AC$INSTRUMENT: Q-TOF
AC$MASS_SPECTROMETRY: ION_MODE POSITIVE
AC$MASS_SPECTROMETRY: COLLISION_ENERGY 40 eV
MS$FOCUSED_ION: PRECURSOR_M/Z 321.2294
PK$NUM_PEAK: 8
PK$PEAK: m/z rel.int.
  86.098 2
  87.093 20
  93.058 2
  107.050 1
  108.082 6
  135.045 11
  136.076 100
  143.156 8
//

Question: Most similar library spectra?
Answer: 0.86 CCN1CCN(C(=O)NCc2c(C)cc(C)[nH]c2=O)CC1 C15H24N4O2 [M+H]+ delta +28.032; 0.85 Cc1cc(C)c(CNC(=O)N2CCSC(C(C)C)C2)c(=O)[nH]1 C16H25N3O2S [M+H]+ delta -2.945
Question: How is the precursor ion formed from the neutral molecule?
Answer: [M+H]+
Question: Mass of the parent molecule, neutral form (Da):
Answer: 320.2212
Question: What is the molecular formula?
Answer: C17H28N4O2
Question: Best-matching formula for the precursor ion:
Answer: C17H29N4O2+
Question: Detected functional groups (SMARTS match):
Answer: tertiary amine; urea; pyridine; piperazine
Question: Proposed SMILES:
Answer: Cc1cc(C)c(CNC(=O)N2CCN(C(C)(C)C)CC2)c(=O)[nH]1
